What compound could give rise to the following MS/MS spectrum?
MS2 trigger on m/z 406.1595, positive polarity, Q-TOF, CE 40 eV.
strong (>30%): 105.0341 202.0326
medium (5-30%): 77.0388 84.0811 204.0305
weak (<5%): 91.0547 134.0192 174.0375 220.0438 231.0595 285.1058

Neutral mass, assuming [M+H]+: 406.1595 - 1.0073 = 405.1522 Da.
Elemental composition C23H23N3O2S (+2.8 ppm, RDBE 14), picked from 138 formulas within 10 ppm.
Interpretation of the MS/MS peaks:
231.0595 C12H11N2OS+, loss of C11H13NO
202.0326 C11H8NOS+, loss of C12H16N2O
105.0341 C7H5O+, loss of C16H19N3OS; benzoyl
84.0811 C5H10N+, loss of C18H14N2O2S; tetrahydropyridinium (piperidine type)
77.0388 C6H5+, loss of C17H19N3O2S; phenyl
Match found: C23H23N3O2S / O=C(NC1CCN(C(=O)c2csc(Cc3ccccc3)n2)CC1)c1ccccc1
